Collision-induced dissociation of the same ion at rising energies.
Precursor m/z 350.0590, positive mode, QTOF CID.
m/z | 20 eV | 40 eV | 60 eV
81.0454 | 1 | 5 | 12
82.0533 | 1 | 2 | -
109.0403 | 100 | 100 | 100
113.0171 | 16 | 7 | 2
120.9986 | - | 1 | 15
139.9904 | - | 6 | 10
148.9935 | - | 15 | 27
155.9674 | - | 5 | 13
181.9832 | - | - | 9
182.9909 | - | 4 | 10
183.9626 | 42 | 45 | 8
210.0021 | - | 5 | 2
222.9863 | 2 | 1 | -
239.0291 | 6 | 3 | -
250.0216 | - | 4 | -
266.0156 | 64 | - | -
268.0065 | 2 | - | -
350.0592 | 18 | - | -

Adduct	[M+H]+
Fragments	266.0156 C11H9ClN3OS+; 183.9626 C7H3ClNOS+; 155.9674 C6H3ClNS+; 120.9986 C6H3NS+; 109.0403 C5H5N2O+; 81.0454 C4H5N2+
Formula	C13H12ClN7OS
Smiles	Cn1nccc1C(=O)Nc1cc(Cl)ccc1Sc1nnnn1C
